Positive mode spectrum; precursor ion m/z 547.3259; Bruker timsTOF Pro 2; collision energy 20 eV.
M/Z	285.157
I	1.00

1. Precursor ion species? [2M+Na]+
2. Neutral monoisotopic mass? 262.1681
3. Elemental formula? C15H22N2O2
4. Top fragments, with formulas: 285.157 C15H22N2NaO2+
